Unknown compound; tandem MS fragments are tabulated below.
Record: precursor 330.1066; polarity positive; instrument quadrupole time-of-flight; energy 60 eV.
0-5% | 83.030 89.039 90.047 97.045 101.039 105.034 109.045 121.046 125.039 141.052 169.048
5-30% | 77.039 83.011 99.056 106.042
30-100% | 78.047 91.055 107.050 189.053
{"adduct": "[M+H]+", "neutral_mass": "329.0987", "precursor_ion": "C14H15F3N3O3+", "fragments": "189.053 C9H8F3O+; 99.056 C4H7N2O+; 83.011 C2H2F3+", "formula": "C14H14F3N3O3", "rdbe": "8", "groups": "urea; benzene ring; trifluoromethyl", "smiles": "o1nc(NC(=O)NCc2cccc(OCC(F)(F)F)c2)cc1C"}
